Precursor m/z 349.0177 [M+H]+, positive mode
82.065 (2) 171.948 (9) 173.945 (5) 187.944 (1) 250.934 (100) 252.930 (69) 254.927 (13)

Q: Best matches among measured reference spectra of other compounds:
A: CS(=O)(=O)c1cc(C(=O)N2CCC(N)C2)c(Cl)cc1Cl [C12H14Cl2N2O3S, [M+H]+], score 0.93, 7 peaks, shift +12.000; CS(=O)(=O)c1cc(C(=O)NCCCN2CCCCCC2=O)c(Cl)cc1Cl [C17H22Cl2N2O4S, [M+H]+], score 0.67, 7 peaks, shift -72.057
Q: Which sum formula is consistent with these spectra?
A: C13H14Cl2N2O3S
Q: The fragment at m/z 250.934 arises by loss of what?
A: C5H10N2
Q: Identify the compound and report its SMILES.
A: CS(=O)(=O)c1cc(C(=O)NC2C3CNCC32)c(Cl)cc1Cl
Q: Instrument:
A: Bruker timsTOF Pro 2
Q: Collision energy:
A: 40 eV
Q: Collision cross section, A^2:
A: 172.1
